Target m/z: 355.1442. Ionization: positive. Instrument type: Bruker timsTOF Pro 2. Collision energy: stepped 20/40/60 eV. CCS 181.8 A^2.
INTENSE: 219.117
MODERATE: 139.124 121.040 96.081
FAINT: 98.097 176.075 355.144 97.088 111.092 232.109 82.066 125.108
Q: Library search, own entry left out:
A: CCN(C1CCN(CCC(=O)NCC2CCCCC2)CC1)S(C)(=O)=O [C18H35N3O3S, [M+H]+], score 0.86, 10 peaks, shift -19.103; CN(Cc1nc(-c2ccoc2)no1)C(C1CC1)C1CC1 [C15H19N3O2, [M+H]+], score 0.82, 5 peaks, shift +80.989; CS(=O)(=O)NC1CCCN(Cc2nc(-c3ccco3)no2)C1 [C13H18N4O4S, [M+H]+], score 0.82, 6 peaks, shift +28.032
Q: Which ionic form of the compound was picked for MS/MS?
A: [M+H]+
Q: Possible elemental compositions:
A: C15H22N4O4S (+2.1 ppm), C10H20ClF5N6 (+3.1 ppm), C12H26N4O4S2 (-7.4 ppm), C19H14N8 (+7.9 ppm); 76 CHNOPSFCl formulas within 10 ppm
Q: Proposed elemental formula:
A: C15H22N4O4S
Q: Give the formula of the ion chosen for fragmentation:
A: C15H23N4O4S+
Q: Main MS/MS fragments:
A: 219.117 C9H19N2O2S+, 139.124 C8H15N2+, 121.040 C6H5N2O+, 98.097 C6H12N+, 96.081 C6H10N+
Q: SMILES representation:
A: CCN(C1CCN(Cc2nc(-c3ccco3)no2)CC1)S(C)(=O)=O
